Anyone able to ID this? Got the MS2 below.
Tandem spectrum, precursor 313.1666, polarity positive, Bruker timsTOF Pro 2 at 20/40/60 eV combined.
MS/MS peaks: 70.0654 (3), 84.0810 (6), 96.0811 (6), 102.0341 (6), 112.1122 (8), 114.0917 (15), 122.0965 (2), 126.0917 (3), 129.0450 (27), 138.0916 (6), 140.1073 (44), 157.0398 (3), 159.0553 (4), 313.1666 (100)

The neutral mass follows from [M+H]+ as 313.1666 - 1.0073 = 312.1593 Da.
We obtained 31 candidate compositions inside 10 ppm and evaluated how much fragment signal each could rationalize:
C14H21FN4O3 -1.4 ppm, 74%
C8H22FN8O2P +1.9 ppm, 75%
C17H20N4O2 +2.2 ppm, 100%
C10H17FN10O +7.2 ppm, 98%
Formula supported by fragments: C17H20N4O2, +2.2 ppm, RDBE 10.
Explaining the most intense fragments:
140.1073 C8H14NO+, loss of C9H7N3O
138.0916 C8H12NO+, loss of C9H9N3O
129.0450 C8H5N2+, loss of C9H16N2O2
114.0917 C6H12NO+, loss of C11H9N3O
112.1122 C7H14N+, loss of C10H7N3O2
96.0811 C6H10N+, loss of C11H11N3O2
84.0810 C5H10N+, loss of C12H11N3O2
Observed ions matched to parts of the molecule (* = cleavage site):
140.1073 *CC1CN2CCCC2CO1
138.0916 *CC1CN2CCCC2CO1
129.0450 *c1cnc2ccccc2n1
114.0917 *CN1CCCC1CO*
Identified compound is N-({hexahydro-1H-pyrrolo[2,1-c][1,4]oxazin-3-yl}methyl)quinoxaline-2-carboxamide; C17H20N4O2; O=C(NCC1CN2CCCC2CO1)c1cnc2ccccc2n1
